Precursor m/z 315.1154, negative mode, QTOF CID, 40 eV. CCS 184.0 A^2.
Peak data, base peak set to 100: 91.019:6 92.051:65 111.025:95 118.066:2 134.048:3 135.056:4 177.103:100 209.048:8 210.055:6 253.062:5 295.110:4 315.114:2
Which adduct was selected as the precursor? [M-H]-. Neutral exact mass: 316.1223. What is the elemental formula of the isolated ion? C17H16FN2O3-. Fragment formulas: 210.055 C13H8NO2-, 209.048 C13H7NO2-, 177.103 C10H13N2O-, 111.025 C6H4FO-, 92.051 C6H6N-. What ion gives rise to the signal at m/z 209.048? C13H7NO2-. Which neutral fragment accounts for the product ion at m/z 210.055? C4H8FNO. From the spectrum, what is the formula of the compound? C17H17FN2O3. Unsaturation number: 10. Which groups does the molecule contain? amide; phenol; benzene ring; aryl fluoride. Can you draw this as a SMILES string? CC(C)NC(=O)c1ccc(NC(=O)c2ccc(O)cc2F)cc1.
